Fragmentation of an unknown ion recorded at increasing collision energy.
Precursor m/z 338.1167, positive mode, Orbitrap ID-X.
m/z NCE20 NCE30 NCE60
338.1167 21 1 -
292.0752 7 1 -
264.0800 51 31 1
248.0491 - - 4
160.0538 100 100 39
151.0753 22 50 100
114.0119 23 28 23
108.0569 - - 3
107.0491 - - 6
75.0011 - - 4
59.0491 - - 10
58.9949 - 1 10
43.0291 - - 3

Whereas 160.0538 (C5H10N3OS+) is the most intense fragment under gentle conditions, 151.0753 (C9H11O2+) prevails under harsh ones.
1. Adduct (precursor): [M+H]+
2. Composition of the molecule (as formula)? C15H19N3O4S
3. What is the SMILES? CCOCc1nnc(NC(=O)Cc2ccc(OC)c(OC)c2)s1
